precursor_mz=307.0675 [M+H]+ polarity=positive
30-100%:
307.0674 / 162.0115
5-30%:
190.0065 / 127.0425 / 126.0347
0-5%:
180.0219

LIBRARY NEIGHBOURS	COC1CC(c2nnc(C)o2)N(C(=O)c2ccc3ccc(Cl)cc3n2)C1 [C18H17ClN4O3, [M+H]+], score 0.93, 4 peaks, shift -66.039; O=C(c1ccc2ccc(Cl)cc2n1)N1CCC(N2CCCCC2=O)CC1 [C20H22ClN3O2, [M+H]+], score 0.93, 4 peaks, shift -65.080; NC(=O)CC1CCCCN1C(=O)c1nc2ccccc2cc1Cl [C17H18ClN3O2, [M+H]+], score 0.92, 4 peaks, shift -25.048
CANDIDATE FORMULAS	C15H15ClN2OS (+2.8 ppm), C10H21ClFO3PS (-6.3 ppm), C18H11FN2S (-8.1 ppm), C8H16ClFN2O7 (-9.1 ppm); 76 CHNOPSFCl formulas within 10 ppm
FORMULA	C15H15ClN2OS
FRAGMENTS	190.0065 C10H5ClNO+; 162.0115 C9H5ClN+; 127.0425 C9H5N+; 126.0347 C9H4N+
SMILES	O=C(c1ccc2ccc(Cl)cc2n1)N1CCCSCC1
NAME	7-chloro-2-(1,4-thiazepane-4-carbonyl)quinoline
INSTRUMENT	Bruker timsTOF Pro 2
COLLISION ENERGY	stepped 20/40/60 eV
